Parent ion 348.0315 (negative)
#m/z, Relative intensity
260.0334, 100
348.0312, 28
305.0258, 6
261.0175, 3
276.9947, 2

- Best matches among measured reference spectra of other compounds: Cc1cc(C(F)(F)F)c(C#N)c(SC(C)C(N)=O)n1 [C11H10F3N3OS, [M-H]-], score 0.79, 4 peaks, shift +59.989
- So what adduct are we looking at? [M-H]-
- Monoisotopic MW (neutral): 349.0400
- Neutral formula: C14H12ClN5O2S
- Label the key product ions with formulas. 305.0258 C13H10ClN4OS-
- how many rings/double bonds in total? 11
- Based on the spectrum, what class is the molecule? Azoles / Pyrazoles
- Proposed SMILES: CC(Sc1nc2c(cnn2-c2cccc(Cl)c2)c(=O)[nH]1)C(N)=O
- Give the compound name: HS38
- MS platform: Orbitrap ID-X
- Energy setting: NCE 20%
